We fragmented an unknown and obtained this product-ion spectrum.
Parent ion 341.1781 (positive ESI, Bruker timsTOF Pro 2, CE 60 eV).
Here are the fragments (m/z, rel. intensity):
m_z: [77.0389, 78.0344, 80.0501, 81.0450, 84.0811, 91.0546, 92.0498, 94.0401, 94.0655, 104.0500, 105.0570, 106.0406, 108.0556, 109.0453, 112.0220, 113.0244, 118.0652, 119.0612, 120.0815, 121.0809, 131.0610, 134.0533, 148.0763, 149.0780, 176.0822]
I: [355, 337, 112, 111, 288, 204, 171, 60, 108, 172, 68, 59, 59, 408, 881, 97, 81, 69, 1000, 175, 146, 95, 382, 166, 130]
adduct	[M+H]+
formula	C19H21FN4O
smiles	O=C(c1ccc(N2CCCC2)nn1)N1CCCC1c1cccc(F)c1
name	3-[2-(3-fluorophenyl)pyrrolidine-1-carbonyl]-6-(pyrrolidin-1-yl)pyridazine
